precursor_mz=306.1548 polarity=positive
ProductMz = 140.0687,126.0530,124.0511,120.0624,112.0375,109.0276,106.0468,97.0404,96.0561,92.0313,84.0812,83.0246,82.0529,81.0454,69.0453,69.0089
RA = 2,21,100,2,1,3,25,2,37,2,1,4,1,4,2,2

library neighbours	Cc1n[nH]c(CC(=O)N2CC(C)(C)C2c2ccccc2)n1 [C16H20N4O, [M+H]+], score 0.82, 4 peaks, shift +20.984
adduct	[M+H]+
formula	C12H18F3N5O
smiles	CC1CN(C(=O)Nc2ccn(C)n2)CCN1CC(F)(F)F
instrument	Bruker timsTOF Pro 2
collision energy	60 eV
